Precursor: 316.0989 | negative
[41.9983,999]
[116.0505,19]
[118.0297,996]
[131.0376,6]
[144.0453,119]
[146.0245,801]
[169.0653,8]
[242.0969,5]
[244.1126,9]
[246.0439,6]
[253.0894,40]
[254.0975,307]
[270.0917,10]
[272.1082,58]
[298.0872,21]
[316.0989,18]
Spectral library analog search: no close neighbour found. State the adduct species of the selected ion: [M-H]-. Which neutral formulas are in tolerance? C8H18F2N5O4P (-0.9 ppm), C20H15NO3 (+3.1 ppm), C12H19F4NO2S (-3.4 ppm), C12H25ClFNOS2 (+3.7 ppm); 28 CHNOPSFCl formulas within 5 ppm. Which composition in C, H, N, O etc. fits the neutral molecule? C20H15NO3. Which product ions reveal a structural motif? 41.9983 = cyanate. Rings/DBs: 14. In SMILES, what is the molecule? O=C(CC1(O)C(=O)Nc2ccccc21)c1ccc2ccccc2c1. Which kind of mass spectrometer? Orbitrap ID-X, MSn scans merged into one pseudo-MS2. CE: merged NCE 15/20/40/60.
